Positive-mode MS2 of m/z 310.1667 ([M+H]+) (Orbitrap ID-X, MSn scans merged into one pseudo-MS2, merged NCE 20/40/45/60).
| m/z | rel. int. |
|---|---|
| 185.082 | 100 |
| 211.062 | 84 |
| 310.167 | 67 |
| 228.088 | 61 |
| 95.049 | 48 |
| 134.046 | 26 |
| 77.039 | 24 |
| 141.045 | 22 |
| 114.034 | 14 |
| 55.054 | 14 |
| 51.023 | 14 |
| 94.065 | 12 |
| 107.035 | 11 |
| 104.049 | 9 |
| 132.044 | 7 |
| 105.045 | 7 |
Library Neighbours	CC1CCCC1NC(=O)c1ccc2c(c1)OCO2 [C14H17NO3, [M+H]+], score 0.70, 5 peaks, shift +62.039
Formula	C17H19N5O
Precursor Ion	C17H20N5O+
Fragments	228.088 C11H10N5O+, 211.062 C11H7N4O+, 185.082 C10H9N4+
Diagnostic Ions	77.039 = phenyl
Groups	benzene ring; imidazole; pyrimidine
Smiles	c1ccc(Oc2nc(NC3CCCCC3)c3[nH]cnc3n2)cc1
